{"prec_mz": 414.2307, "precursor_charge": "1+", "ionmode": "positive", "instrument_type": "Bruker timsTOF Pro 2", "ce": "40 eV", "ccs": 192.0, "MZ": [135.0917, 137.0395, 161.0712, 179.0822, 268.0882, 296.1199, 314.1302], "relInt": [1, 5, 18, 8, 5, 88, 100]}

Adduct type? [M+H]+
What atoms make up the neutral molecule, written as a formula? C22H28FN5O2
What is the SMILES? C(NC(=O)c1ccc(C)cc1F)C1CCn2ncc(C(=O)N3CCN(C)CC3)c2C1
